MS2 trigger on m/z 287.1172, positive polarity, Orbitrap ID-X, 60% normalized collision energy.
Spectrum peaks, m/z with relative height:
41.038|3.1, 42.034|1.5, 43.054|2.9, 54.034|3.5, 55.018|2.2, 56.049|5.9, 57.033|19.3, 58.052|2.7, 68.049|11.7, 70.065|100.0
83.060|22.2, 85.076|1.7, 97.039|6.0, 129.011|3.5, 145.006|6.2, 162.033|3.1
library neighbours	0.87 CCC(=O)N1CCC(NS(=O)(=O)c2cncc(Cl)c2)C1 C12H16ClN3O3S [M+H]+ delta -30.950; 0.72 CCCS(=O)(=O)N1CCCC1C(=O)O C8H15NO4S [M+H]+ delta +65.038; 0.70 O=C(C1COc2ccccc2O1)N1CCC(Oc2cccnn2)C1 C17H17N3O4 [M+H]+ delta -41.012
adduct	[M+H]+
candidate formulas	C11H18N4O3S (-0.1 ppm), C12H11FN8 (+3.0 ppm), C8H16F2N4O5 (+3.7 ppm); 16 CHNOPSFCl formulas within 5 ppm
formula	C11H18N4O3S
fragments	145.006 C4H5N2O2S+; 83.060 C4H7N2+; 70.065 C4H8N+; 68.049 C4H6N+; 57.033 C3H5O+
smiles	CCC(=O)N1CCC(NS(=O)(=O)c2ccnn2C)C1
